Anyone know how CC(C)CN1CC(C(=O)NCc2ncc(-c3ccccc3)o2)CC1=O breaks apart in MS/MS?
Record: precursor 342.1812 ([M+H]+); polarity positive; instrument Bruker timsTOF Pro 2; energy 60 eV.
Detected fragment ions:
77.0385 ... 144 C6H5+
84.0443 ... 93 C4H6NO+
86.0965 ... 34 C5H12N+
103.0544 ... 1000
105.0336 ... 131 C7H5O+
158.0604 ... 34 C10H8NO+
CCS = 185.1
